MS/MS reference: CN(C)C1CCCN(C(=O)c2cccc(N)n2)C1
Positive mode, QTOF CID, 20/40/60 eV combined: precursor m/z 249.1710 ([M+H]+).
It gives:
**strong, >30%** 93.045; 204.114
**medium, 5-30%** 121.040; 150.067; 249.172
Ion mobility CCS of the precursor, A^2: 155.7
